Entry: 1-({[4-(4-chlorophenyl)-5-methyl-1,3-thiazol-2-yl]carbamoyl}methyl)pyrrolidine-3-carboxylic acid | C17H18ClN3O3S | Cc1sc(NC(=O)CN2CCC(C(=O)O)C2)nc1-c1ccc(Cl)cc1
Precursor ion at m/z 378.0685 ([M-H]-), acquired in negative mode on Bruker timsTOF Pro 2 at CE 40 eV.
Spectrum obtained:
strong (>30%): 246.045
medium (5-30%): 152.083 223.010 [C10H8ClN2S-] 98.037 222.003 280.032 [C12H11ClN3OS-] 195.999 [C9H7ClNS-] 126.056 [C6H8NO2-] 334.079 [C16H17ClN3OS-]
weak (<5%): 245.036 292.032 [C13H11ClN3OS-] 237.026 [C11H10ClN2S-]
CCS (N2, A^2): 194.1
